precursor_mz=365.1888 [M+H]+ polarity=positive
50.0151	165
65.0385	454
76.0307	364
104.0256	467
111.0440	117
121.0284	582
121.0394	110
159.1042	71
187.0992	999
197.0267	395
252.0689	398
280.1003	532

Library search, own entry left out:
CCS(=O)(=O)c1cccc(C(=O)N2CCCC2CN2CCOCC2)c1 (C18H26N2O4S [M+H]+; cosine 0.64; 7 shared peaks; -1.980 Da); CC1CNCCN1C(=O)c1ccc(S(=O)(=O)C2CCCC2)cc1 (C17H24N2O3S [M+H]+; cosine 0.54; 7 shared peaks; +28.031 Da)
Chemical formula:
C19H28N2O3S
Assigned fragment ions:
280.1003 C14H18NO3S+, 252.0689 C12H14NO3S+, 187.0992 C12H13NO+, 104.0256 C7H4O+, 65.0385 C5H5+
Annotated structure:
CCS(=O)(=O)c1ccc(C(=O)N2CCCC2CN2CCCCC2)cc1
Instrument:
Orbitrap ID-X, MSn scans merged into one pseudo-MS2
CE:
stepped or merged NCE 20/40/45/60
